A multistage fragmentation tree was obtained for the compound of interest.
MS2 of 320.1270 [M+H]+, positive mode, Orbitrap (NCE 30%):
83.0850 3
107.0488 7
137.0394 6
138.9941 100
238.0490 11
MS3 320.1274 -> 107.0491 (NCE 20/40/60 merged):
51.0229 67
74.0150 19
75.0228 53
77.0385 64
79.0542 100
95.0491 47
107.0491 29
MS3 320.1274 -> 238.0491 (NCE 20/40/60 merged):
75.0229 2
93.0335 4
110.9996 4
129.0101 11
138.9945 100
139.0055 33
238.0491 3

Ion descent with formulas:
C15H19ClN5O+ -(C8H12ClN5)-> C7H7O+
C15H19ClN5O+ -(C6H10)-> C9H9ClN5O+
{"formula": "C15H18ClN5O", "smiles": "O=C(NCc1nnnn1C1CCCCC1)c1ccccc1Cl"}
